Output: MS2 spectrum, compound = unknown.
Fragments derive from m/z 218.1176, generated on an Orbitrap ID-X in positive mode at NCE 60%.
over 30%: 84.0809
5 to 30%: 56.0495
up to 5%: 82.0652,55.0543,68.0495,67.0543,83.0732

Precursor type [M+H]+; M(neutral) = 218.1176 - 1.0073 = 217.1103 Da.
3 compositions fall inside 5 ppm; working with C13H15NO2 (+0.2 ppm; RDBE 7).
With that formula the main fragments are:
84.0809 C5H10N+, loss of C8H6O2; tetrahydropyridinium (piperidine type)
82.0652 C5H8N+, loss of C8H8O2
56.0495 C3H6N+, loss of C10H10O2
Fragment-to-structure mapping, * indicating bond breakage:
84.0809 *C1CCCCN1*
82.0652 *C1CCCCN1*
Here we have Securinine, C13H15NO2, whose SMILES is O=C1C=C2C=CC3CC2(O1)C1CCCCN31.
Chemotaxonomic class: Organoheterocyclic compounds / Indolizidines
